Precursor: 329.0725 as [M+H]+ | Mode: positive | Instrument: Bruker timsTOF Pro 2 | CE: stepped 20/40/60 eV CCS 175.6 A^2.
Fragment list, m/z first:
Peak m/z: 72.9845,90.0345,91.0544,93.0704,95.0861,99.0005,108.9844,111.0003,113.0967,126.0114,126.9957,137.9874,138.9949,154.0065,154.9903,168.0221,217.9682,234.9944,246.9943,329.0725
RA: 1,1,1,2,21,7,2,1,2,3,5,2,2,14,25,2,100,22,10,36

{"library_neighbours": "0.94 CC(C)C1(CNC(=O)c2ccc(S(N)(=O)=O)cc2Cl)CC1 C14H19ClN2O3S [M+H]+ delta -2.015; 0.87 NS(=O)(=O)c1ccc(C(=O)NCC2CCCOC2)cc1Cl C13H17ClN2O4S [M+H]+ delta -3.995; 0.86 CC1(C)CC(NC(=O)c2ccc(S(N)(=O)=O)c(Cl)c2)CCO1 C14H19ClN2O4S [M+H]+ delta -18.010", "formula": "C14H17ClN2O3S", "fragments": "246.9943 C8H8ClN2O3S+, 234.9944 C7H8ClN2O3S+, 217.9682 C7H5ClNO3S+, 154.0065 C7H5ClNO+, 95.0861 C7H11+", "smiles": "C1CCC2CN(C(=O)c3ccc(S(N)(=O)=O)cc3Cl)C2C1"}
